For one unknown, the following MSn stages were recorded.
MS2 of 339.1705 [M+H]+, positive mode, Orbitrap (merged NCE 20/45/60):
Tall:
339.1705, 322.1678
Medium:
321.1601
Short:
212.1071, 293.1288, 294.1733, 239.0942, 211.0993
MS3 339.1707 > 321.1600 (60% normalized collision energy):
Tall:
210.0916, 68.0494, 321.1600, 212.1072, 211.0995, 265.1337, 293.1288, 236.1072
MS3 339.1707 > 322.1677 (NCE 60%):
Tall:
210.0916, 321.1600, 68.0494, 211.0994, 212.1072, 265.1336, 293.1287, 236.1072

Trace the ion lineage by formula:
C20H23N2O3+ -(H2O)-> C20H21N2O2+
C20H23N2O3+ -(HO)-> C20H22N2O2+
Question: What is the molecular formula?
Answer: C20H22N2O3
Question: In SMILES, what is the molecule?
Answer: COc1ccc2c(c1)N1C(=O)CC34C=CC[N+]5([O-])CCC2C(CC3)C145
